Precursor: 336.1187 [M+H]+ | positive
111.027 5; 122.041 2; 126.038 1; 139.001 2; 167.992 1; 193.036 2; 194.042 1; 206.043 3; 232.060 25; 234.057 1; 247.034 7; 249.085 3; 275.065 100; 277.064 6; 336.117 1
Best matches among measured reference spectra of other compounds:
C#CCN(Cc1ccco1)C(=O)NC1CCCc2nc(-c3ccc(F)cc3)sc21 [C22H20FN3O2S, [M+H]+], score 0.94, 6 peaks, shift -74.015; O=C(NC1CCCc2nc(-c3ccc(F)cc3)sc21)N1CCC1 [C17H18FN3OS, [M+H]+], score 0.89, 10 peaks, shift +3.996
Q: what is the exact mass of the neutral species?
335.1104
Elemental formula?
C16H18FN3O2S
Calc. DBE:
9
SMILES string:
O=C(NCCO)NC1CCCc2nc(-c3ccc(F)cc3)sc21
Instrument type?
Bruker timsTOF Pro 2
Collision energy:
40 eV
CCS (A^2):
180.4
